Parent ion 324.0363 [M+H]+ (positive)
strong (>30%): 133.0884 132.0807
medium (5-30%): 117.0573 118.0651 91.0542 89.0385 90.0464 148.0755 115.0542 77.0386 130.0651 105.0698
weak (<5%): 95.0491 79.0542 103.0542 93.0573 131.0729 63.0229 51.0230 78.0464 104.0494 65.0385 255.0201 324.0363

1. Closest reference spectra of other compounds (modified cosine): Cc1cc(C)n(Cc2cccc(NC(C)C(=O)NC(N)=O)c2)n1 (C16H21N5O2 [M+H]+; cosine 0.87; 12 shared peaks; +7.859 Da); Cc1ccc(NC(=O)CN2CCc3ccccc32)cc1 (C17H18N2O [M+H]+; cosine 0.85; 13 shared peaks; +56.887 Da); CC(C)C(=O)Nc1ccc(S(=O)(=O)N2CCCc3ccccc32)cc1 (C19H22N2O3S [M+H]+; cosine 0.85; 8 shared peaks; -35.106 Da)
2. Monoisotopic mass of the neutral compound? 323.0286
3. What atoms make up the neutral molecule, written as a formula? C14H13NO4S2
4. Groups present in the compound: carboxylic acid, aniline nitrogen, sulfonamide, benzene ring, thiophene
5. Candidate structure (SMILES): OC(=O)c1sccc1S(=O)(=O)N1CCCc2ccccc21
6. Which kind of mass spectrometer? Orbitrap ID-X, MSn scans merged into one pseudo-MS2
7. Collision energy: stepped or merged NCE 20/30/40/60
